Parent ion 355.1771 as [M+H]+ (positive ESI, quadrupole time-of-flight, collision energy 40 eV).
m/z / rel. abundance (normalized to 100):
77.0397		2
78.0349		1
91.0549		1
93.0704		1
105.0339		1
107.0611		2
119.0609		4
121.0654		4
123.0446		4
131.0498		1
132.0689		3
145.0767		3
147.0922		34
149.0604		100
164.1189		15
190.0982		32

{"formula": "C19H22N4O3", "smiles": "O=C(NCc1ccc2c(c1)OCCO2)NC1CCN(c2ccccn2)C1", "name": "1-[(2,3-dihydro-1,4-benzodioxin-6-yl)methyl]-3-[1-(pyridin-2-yl)pyrrolidin-3-yl]urea"}
